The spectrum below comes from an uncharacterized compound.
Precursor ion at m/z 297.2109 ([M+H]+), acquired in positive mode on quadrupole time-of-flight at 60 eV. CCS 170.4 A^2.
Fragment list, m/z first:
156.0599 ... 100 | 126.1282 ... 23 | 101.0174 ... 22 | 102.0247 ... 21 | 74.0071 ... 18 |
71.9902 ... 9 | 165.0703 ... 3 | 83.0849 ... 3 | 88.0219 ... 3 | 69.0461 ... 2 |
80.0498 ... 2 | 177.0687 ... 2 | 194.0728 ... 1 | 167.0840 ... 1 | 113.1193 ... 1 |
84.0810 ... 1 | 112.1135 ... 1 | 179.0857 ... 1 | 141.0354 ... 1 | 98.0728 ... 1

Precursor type [M+H]+; M(neutral) = 297.2109 - 1.0073 = 296.2036 Da.
Q: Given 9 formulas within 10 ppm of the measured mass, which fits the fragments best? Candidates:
C15H28N4S +0.5 ppm, 94%
C14H30ClFN2O +1.9 ppm, 46%
C13H30FN2O2P +2.5 ppm, 69%
C12H26F2N4O2 +4.2 ppm, 68%
Formula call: C15H28N4S | +0.5 ppm | RDBE 4
What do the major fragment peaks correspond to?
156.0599 C6H10N3S+, loss of C9H19N
126.1282 C8H16N+, loss of C7H13N3S
101.0174 C3H5N2S+, loss of C12H24N2
Give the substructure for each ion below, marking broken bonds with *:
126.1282 *CCN1CCCCCC1
101.0174 *Cc1nsc(*)n1
Result: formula C15H28N4S, SMILES N(CCN1CCCCCC1)(c1nc(CC)ns1)C(C)C
